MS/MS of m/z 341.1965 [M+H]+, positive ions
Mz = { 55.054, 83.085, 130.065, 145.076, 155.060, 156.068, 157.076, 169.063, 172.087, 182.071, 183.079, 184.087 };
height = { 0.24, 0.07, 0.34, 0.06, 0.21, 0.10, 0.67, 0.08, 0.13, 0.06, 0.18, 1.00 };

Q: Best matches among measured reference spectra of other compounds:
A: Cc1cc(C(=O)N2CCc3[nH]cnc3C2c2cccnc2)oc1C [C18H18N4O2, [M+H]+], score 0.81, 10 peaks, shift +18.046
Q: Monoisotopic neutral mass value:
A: 340.1899
Q: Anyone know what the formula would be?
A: C19H24N4O2
Q: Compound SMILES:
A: O=C(COC1CCCCC1)N1CCc2[nH]cnc2C1c1cccnc1
Q: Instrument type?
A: Orbitrap ID-X
Q: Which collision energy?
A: 60% (normalized)
